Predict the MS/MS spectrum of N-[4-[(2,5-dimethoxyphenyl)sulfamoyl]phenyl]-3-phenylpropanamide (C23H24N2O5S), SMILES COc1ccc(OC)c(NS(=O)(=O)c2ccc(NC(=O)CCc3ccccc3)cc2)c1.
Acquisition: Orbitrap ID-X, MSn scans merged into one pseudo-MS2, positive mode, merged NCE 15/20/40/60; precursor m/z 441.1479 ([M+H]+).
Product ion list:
m/z: 41.026 67.042 82.065 95.036 110.060 138.055 153.078
height: 3 24 3 43 42 100 71
